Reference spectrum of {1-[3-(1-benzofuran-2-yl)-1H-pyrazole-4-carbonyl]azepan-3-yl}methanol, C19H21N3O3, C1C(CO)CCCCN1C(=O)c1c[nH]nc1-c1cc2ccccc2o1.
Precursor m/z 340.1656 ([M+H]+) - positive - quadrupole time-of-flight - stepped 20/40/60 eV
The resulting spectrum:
       MZ    Height
 112.1128       5.2
 118.0420       2.1
 127.0553       3.3
 128.0493       4.8
 130.1234      44.6
 155.0501       9.8
 155.0608       3.2
 156.0455      21.1
 183.0557       6.3
 184.0400      10.3
 211.0509     100.0
 340.1658      39.6
Ion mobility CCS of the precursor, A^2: 180.5
